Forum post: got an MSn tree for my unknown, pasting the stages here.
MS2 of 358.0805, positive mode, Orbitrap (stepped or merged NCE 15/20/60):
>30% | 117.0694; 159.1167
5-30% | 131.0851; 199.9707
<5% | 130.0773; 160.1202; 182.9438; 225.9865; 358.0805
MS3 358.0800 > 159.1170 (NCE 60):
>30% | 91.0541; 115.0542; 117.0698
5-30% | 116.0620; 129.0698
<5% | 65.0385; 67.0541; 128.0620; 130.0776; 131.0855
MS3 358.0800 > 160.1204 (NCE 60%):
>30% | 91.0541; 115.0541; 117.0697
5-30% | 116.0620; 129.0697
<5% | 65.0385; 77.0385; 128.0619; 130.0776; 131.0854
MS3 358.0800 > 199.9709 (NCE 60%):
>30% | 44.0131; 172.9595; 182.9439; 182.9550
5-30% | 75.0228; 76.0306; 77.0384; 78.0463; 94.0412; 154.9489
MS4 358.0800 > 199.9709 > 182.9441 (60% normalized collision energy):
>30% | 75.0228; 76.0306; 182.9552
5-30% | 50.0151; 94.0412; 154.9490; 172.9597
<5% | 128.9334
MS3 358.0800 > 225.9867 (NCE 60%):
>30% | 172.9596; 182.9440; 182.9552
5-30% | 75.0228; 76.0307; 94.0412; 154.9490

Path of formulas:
C19H21BrNO+ -(C7H6BrNO)-> C12H15+
C19H21BrNO+ -(C12H14)-> C7H7BrNO+ -(H3N)-> C7H4BrO+
C19H21BrNO+ -(C10H12)-> C9H9BrNO+
ADDUCT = [M+H]+
FORMULA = C19H20BrNO
SMILES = CC(NC(=O)c1ccc(Br)cc1)c1ccc2c(c1)CCCC2
